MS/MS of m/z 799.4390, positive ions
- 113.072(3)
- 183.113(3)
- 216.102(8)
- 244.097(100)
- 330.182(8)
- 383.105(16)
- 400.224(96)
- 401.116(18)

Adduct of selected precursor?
[2M+H]+
Empirical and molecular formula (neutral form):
C22H29N3O4
Note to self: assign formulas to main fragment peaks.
400.224 C22H30N3O4+, 330.182 C18H24N3O3+, 244.097 C14H14NO3+, 216.102 C13H14NO2+
Groups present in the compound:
amide; benzene ring; indole; piperazine
Identify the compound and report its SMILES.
CCOc1cc2c(c3[nH]c(C(=O)N4CCN(C(=O)C(C)C)CC4)cc13)OC(C)C2
Compound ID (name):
1-(4-{5-ethoxy-2-methyl-2H,3H,8H-furo[3,2-g]indole-7-carbonyl}piperazin-1-yl)-2-methylpropan-1-one
Which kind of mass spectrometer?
Bruker timsTOF Pro 2
Which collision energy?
20/40/60 eV combined
CCS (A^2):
280.1
